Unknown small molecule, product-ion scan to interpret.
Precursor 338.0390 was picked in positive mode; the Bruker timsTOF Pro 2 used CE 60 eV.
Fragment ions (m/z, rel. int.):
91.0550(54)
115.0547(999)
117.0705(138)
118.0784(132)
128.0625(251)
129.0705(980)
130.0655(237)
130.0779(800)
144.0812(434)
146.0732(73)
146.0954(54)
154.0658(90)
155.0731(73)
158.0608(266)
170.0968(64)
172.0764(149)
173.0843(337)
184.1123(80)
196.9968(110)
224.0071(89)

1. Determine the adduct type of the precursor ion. [M+H]+
2. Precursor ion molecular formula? C15H17BrNO3+
3. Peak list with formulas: 130.0779 C10H10+, 129.0705 C10H9+, 115.0547 C9H7+
4. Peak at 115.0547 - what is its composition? C9H7+
5. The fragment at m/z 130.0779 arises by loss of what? C5H7BrNO3
6. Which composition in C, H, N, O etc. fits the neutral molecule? C15H16BrNO3
7. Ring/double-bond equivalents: 8
8. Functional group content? carboxylic acid; amide; benzene ring; aryl bromide
9. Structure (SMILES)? Cc1cc(Br)c2c(c1)CN(C(=O)C1CC1C(=O)O)CC2
10. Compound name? rac-(1R,2R)-2-(5-bromo-7-methyl-1,2,3,4-tetrahydroisoquinoline-2-carbonyl)cyclopropane-1-carboxylic acid
